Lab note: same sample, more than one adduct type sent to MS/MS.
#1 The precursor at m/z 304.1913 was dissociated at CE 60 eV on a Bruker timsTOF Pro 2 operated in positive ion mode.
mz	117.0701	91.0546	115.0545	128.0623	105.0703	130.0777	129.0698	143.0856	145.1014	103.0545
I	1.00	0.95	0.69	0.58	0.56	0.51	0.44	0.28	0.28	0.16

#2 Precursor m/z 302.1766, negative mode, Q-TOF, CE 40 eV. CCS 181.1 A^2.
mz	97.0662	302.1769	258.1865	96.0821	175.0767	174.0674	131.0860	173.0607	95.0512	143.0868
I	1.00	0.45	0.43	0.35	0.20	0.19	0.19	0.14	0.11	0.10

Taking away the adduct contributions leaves 303.1840 from 304.1913 as [M+H]+, 303.1839 from 302.1766 as [M-H]-.
Formula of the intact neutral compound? C18H25NO3
Major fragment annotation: from the [M+H]+ precursor, 128.0623 C10H8+, 117.0701 C9H9+, 115.0545 C9H7+, 105.0703 C8H9+, 91.0546 C7H7+
Give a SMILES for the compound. CC1(C)CC(NCC2CCCc3ccc(C(=O)O)cc32)CO1
